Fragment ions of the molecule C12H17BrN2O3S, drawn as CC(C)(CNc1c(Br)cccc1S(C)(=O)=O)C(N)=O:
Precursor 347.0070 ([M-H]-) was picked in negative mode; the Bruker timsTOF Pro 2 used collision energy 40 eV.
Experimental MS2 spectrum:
w (0-5%):
205.096
m (5-30%):
86.062,196.977,197.030
s (30-100%):
78.919,247.939
Ion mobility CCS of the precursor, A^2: 165.6
